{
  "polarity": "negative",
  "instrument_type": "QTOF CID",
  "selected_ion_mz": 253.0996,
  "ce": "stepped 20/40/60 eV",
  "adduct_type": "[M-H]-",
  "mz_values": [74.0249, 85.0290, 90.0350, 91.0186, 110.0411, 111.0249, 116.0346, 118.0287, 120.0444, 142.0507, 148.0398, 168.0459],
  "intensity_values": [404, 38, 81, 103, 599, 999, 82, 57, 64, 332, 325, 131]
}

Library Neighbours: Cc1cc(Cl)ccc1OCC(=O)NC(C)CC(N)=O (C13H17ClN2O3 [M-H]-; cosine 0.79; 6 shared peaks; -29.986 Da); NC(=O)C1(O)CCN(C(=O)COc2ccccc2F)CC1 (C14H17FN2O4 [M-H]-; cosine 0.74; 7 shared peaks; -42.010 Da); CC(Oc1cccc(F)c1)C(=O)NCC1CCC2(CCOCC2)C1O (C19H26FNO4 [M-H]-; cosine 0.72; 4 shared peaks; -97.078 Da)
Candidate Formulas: C12H15FN2O3 (+0.8 ppm), C9H16F2N2O4 (-3.7 ppm), C10H15ClN6 (+8.7 ppm); 19 CHNOPSFCl formulas within 10 ppm
Formula: C12H15FN2O3
Fragments: 142.0507 C6H8NO3-, 111.0249 C6H4FO-, 74.0249 C2H4NO2-
Groups: amide; benzene ring; aryl fluoride
Smiles: CC(CC(N)=O)NC(=O)COc1ccccc1F
